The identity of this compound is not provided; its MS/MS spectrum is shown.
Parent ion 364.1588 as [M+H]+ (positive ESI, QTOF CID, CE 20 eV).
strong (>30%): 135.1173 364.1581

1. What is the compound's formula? C19H25NO4S
2. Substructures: amide, sulfone, benzene ring
3. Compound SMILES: CS(=O)(=O)c1ccc(OCC(=O)NC23CC4CC(CC(C4)C2)C3)cc1
